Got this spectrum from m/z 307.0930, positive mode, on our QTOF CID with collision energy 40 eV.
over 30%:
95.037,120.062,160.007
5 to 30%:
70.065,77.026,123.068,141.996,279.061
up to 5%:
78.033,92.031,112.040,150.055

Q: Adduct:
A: [M+H]+
Q: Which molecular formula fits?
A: C12H16F2N2O3S
Q: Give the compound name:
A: N-cyclopropyl-N-(2,2-difluoroethyl)-6-ethoxypyridine-3-sulfonamide
Q: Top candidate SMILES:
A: CCOc1ccc(S(=O)(=O)N(CC(F)F)C2CC2)cn1
